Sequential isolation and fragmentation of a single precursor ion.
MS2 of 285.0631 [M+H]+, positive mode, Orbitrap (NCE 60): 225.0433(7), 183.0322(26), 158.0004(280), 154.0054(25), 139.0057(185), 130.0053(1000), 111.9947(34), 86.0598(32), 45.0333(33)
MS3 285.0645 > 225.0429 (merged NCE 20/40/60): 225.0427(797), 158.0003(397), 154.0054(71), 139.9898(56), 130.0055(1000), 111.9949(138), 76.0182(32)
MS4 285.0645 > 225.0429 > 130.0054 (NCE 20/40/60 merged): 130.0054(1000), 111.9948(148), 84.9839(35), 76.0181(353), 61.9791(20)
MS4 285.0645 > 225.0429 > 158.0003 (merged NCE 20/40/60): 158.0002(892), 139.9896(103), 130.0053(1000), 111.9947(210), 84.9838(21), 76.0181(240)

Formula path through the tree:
C12H14ClN2O4+ -(C2H4O2)-> C10H10ClN2O2+
FORMULA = C12H13ClN2O4
SMILES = c1(C(=O)N2CCOCC2CC(=O)O)ccc(Cl)cn1
NAME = 2-[4-(5-chloropyridine-2-carbonyl)morpholin-3-yl]acetic acid
